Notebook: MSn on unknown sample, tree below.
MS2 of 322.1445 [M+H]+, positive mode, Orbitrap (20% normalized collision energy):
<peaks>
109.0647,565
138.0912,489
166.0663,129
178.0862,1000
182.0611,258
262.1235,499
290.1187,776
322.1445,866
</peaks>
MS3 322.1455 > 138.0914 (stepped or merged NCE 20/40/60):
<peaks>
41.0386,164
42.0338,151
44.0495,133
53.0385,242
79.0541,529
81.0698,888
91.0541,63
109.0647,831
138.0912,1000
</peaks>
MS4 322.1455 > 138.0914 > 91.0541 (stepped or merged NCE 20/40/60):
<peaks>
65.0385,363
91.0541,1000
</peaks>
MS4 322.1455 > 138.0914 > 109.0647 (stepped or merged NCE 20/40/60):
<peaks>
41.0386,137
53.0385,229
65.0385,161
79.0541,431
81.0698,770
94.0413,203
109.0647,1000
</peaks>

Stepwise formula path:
C17H21FNO4+ -(C9H9FO3)-> C8H12NO+ -(CH5NO)-> C7H7+
C17H21FNO4+ -(C9H9FO3)-> C8H12NO+ -(CH3N)-> C7H9O+
Formula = C17H20FNO4
Smiles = COC(=O)C1CC12CCN(C(=O)COc1ccc(F)cc1)CC2
